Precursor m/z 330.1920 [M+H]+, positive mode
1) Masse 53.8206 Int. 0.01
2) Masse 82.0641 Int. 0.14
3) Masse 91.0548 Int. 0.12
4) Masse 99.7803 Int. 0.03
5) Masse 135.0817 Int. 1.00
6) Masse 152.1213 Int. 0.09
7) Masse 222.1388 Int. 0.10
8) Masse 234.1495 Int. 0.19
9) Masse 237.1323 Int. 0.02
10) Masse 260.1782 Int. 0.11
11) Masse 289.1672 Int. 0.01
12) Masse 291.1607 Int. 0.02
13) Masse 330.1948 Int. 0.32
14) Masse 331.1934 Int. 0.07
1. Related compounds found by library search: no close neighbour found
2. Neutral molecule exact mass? 329.1852
3. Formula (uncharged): C17H23N5O2
4. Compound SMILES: Cc1ccccc1OCCN1CCCC(n2cnc(C(N)=O)n2)C1
5. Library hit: 1-{1-[2-(2-methylphenoxy)ethyl]piperidin-3-yl}-1H-1,2,4-triazole-3-carboxamide
6. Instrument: Bruker timsTOF Pro 2
7. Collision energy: 20/40/60 eV combined
8. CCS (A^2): 282.5
